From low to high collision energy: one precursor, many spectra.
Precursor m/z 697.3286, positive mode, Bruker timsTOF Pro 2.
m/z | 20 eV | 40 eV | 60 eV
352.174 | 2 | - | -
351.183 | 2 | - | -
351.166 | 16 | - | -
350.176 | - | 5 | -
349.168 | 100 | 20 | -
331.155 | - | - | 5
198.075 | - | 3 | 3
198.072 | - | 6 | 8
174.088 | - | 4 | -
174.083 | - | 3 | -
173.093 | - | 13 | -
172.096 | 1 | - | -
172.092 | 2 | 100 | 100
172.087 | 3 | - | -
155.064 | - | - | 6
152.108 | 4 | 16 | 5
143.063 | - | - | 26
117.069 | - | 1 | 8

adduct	[2M+H]+
fragments	172.092 C7H14N3S+, 152.108 C9H14NO+, 143.063 C6H11N2S+
formula	C17H24N4O2S
smiles	CC(C)(C)c1nnc(CNC(=O)NC(CO)Cc2ccccc2)s1
name	3-[(5-tert-butyl-1,3,4-thiadiazol-2-yl)methyl]-1-(1-hydroxy-3-phenylpropan-2-yl)urea
